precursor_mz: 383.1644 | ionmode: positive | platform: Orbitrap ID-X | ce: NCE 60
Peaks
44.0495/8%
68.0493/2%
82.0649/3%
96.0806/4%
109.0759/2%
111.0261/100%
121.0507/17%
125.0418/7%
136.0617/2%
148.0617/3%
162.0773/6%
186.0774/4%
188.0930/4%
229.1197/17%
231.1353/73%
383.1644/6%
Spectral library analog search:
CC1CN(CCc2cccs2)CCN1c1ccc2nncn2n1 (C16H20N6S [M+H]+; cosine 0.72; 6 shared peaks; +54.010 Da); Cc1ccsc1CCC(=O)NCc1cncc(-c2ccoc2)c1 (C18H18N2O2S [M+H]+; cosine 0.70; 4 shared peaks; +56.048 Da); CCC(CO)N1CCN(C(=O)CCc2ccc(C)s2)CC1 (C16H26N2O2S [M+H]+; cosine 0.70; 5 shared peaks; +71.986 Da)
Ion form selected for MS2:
[M+H]+
Give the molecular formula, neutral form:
C19H22N6OS
double_bond_equivalents:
12
In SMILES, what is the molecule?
c1nnc2ccc(N3CC4CN(C(=O)CCc5sccc5C)CC4C3)nn12
